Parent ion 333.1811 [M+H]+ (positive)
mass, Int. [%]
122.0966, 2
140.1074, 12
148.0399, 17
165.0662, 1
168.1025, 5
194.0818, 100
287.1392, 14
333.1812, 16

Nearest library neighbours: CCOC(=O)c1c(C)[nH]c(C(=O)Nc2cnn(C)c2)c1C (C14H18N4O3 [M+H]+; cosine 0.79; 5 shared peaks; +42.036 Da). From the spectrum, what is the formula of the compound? C18H24N2O4. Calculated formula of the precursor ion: C18H25N2O4+. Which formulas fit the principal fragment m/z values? 287.1392 C16H19N2O3+; 194.0818 C10H12NO3+; 148.0399 C8H6NO2+. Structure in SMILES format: CCOC(=O)c1[nH]c(C)c(C(=O)NC(C)CCc2ccco2)c1C. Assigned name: ethyl 4-{[4-(furan-2-yl)butan-2-yl]carbamoyl}-3,5-dimethyl-1H-pyrrole-2-carboxylate. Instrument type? Bruker timsTOF Pro 2. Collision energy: 20 eV. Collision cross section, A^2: 181.4.
